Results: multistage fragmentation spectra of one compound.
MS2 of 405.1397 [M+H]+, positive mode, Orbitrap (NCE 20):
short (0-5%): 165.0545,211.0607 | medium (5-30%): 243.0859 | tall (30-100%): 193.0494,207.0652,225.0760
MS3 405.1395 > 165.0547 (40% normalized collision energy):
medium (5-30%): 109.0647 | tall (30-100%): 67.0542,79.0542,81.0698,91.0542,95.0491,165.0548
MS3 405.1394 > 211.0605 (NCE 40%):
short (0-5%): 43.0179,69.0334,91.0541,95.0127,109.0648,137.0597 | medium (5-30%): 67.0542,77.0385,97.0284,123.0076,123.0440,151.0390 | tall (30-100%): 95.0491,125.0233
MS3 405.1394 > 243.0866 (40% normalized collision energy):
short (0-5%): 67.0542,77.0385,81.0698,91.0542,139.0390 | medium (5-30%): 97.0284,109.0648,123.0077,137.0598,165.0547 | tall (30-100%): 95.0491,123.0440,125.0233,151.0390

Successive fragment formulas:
C17H25O11+ -(C8H16O8)-> C9H9O3+
C17H25O11+ -(C7H14O6)-> C10H11O5+
C17H25O11+ -(C6H10O5)-> C11H15O6+
formula: C17H24O11
class: Prenol lipids / Terpene glycosides
smiles: COC(=O)C1=COC(OC2OC(CO)C(O)C(O)C2O)C2C(C)CC(=O)C12O
name: Hastatoside
